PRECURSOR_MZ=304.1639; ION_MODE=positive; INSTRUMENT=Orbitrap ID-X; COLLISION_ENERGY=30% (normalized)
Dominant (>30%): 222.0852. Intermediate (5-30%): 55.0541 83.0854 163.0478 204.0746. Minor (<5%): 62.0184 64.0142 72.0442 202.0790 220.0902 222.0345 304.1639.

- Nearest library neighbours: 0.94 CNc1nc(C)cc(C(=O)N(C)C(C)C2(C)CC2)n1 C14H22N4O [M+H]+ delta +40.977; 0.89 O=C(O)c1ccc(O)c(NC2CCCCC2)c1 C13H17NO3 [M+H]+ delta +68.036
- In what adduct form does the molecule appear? [M+H]+
- Based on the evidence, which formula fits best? C14H20F3N3O
- Annotate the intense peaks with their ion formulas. 222.0852 C8H11F3N3O+; 204.0746 C8H9F3N3+; 163.0478 C6H6F3N2+; 83.0854 C6H11+; 55.0541 C4H7+
- Propose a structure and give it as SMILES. C1CCC(N(C)C(=O)Cn2nc(C(F)(F)F)cc2C)CC1
